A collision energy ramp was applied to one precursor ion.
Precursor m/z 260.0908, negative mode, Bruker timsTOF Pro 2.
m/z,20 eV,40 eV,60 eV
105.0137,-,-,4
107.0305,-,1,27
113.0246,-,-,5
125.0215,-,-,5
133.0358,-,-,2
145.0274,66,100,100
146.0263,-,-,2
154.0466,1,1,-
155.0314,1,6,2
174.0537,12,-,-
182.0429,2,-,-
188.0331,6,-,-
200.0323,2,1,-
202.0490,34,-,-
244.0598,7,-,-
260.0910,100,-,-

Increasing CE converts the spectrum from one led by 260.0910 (C12H13F3NO2-) to one led by 145.0274 (C7H4F3-).
The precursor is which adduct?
[M-H]-
Major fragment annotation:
202.0490 C9H7F3NO-; 174.0537 C8H7F3N-; 145.0274 C7H4F3-; 107.0305 C7H4F-
Anyone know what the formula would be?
C12H14F3NO2
Any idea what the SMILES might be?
c1cc(C(F)(F)F)ccc1C(=O)NCC(C)(C)O
